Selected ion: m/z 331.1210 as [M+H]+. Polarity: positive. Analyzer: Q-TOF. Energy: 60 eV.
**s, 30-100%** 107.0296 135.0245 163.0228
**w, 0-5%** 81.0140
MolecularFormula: C16H15FN4O3. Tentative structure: n1cnn(C)c1C1COCCN1C(=O)c1ccc(F)c2occc12.
